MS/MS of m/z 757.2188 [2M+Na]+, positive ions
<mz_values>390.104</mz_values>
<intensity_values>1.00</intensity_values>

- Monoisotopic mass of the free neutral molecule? 367.1144
- Best-fit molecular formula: C17H16F3N3O3
- Instrument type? Bruker timsTOF Pro 2
- Energy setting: 60 eV
- Collision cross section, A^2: 247.6
